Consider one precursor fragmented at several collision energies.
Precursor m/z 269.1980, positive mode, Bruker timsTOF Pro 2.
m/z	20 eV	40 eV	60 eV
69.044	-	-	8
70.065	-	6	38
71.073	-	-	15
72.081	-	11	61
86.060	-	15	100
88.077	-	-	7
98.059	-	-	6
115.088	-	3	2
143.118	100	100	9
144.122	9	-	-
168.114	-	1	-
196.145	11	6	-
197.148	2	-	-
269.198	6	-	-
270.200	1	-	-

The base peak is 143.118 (C7H15N2O+) when the collision energy is low and 86.060 (C4H8NO+) when it is high.
adduct: [M+H]+
fragments: 196.145 C10H18N3O+; 143.118 C7H15N2O+; 86.060 C4H8NO+; 72.081 C4H10N+; 71.073 C4H9N+; 70.065 C4H8N+
formula: C13H24N4O2
smiles: CC(C)(C)c1nnc(CN(CC)CC(=O)NCC)o1
